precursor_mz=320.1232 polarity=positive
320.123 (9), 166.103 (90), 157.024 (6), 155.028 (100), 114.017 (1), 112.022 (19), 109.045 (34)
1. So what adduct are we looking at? [M+H]+
2. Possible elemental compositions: C10H17F4N3O4 (+1.3 ppm), C16H18FN3OS (+1.4 ppm), C8H23ClN5O4P (-5.3 ppm), C17H19FNO2P (+6.8 ppm), C16H15F2N3O2 (+8.4 ppm); 49 CHNOPSFCl formulas within 10 ppm
3. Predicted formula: C16H18FN3OS
4. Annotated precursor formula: C16H19FN3OS+
5. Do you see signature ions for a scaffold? 109.045 = fluorobenzyl
6. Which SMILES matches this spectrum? Cc1csc(CNC(=O)N(Cc2ccccc2F)C2CC2)n1
7. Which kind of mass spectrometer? Bruker timsTOF Pro 2
8. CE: 20 eV
9. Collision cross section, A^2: 170.7
